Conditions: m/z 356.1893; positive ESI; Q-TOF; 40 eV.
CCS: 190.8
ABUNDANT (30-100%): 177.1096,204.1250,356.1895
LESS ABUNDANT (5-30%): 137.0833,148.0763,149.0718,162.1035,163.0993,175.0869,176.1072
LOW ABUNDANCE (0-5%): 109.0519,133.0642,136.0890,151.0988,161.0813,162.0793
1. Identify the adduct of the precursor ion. [M+H]+
2. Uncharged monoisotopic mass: 355.1808
3. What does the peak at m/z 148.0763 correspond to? C9H10NO+
4. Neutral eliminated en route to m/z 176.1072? C8H9FN4
5. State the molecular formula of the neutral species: C19H22FN5O
6. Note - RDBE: 11
7. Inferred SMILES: c1(N2CCOC(c3ccc(F)c(C)c3)C2)cc(CCC)nc2ncnn12
